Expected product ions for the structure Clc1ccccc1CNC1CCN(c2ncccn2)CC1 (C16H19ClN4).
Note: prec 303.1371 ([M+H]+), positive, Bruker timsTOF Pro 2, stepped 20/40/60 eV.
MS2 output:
```text
79.0296 : 0.07
81.0452 : 0.02
106.0404 : 0.02
108.0561 : 0.52
125.0158 : 0.08
134.0718 : 0.35
162.1034 : 1.00
303.1380 : 0.18
```
